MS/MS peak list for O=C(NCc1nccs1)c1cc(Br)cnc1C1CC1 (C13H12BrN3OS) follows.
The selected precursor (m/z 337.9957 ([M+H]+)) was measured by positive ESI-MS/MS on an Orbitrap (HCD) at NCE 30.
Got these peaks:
pic 98.0056 intensité 0.27
pic 116.0162 intensité 0.05
pic 117.0570 intensité 0.11
pic 145.0520 intensité 0.08
pic 195.9755 intensité 0.26
pic 223.9705 intensité 1.00
